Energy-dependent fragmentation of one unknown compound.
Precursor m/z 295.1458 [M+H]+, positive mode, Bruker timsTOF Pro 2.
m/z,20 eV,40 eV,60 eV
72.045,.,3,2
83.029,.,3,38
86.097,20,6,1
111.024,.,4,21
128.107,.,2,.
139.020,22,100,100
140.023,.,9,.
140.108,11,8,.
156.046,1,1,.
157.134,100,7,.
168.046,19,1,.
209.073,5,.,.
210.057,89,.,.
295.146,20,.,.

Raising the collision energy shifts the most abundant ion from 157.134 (C8H17N2O+) to 139.020 (C7H4FO2+).
- Which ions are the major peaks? 210.057 C10H9FNO3+; 168.046 C8H7FNO2+; 157.134 C8H17N2O+; 140.108 C8H14NO+; 139.020 C7H4FO2+; 111.024 C6H4FO+; 86.097 C5H12N+; 83.029 C5H4F+
- Neutral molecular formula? C15H19FN2O3
- Structure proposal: O=C(CCNC(=O)c1ccc(F)cc1O)NC1CCCC1
